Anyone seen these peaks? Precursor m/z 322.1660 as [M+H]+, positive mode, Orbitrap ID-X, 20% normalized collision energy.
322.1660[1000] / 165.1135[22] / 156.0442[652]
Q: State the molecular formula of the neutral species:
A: C18H19N5O
Q: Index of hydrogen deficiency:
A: 12
Q: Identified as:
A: 6-[4-(5-METHYL-4H-1,2,4-TRIAZOL-3-YL)PIPERIDINE-1-CARBONYL]QUINOLINE
Q: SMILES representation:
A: c1(C)nc(C2CCN(C(=O)c3ccc4ncccc4c3)CC2)n[nH]1
